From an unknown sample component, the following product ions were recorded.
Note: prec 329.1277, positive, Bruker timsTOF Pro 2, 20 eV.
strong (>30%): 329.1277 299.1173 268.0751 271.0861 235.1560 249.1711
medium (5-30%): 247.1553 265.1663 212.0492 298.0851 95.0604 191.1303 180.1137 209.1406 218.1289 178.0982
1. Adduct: [M+H]+
2. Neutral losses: CH2O (formaldehyde) to 299.1173
3. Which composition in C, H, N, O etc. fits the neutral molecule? C13H20N4O4S
4. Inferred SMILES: CNC(=O)C1CN(S(=O)(=O)C2COC2)CC1c1cnn(C)c1
